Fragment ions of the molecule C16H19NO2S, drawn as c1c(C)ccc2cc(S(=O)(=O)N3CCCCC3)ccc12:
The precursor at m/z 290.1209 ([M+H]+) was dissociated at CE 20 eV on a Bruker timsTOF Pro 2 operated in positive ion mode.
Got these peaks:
MZ,Relative,assignment
84.0811,37,C5H10N+
141.0705,74,C11H9+
157.0655,4,
161.0418,2,C10H9S+
205.0323,100,C11H9O2S+
207.0301,6,
290.1215,93,C16H20NO2S+
CCS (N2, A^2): 165.8
